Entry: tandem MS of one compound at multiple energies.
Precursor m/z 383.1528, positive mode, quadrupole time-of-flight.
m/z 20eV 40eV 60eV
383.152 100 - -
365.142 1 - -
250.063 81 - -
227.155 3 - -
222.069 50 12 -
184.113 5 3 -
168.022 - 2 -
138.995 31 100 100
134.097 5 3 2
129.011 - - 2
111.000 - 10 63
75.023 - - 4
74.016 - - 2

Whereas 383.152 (C22H24ClN2O2+) is the most intense fragment under gentle conditions, 138.995 (C7H4ClO+) prevails under harsh ones.
Adduct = [M+H]+
Formula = C22H23ClN2O2
Smiles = O=C(Nc1ccc2c(c1)CCC2)C1CCN(C(=O)c2ccc(Cl)cc2)CC1
